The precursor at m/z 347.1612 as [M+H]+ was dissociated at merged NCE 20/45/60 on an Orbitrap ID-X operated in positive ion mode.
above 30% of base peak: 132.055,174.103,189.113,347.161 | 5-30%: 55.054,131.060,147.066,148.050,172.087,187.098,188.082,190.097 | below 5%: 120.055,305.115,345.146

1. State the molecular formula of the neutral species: C19H18N6O
2. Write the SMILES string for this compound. c1cnc2[nH]cc(Cc3nc(-c4ccnc(N5CCCC5)c4)no3)c2c1
